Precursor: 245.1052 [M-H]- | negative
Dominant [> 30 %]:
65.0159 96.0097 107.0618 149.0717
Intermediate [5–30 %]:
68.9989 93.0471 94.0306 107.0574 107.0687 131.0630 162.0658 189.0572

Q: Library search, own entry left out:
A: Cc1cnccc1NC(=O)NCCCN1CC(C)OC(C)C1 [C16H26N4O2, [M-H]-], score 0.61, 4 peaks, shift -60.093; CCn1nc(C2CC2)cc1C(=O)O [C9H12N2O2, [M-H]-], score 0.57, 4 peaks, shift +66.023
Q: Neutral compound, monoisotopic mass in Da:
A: 246.1117
Q: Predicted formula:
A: C12H14N4O2
Q: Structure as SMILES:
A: Cc1cc(CNC(=O)c2cc(C3CC3)[nH]n2)on1
Q: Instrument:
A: Bruker timsTOF Pro 2
Q: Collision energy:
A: 40 eV
Q: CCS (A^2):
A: 163.2
